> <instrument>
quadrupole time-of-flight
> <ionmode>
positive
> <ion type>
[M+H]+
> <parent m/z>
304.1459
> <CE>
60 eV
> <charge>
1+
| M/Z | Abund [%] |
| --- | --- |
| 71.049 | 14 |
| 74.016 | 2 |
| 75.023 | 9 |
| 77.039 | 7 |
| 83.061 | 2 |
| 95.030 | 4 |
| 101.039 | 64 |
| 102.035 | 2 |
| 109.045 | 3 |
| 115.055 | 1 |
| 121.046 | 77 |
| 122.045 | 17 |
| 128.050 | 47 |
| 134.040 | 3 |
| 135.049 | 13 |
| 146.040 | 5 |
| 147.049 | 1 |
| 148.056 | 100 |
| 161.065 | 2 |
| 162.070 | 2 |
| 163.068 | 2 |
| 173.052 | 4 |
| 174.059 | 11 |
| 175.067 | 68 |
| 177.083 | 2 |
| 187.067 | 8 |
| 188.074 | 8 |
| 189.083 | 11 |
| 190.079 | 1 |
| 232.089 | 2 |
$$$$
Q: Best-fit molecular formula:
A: C16H18FN3O2
Q: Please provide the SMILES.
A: Cc1nccn1-c1ccc(F)cc1CNC(=O)C1CCCO1
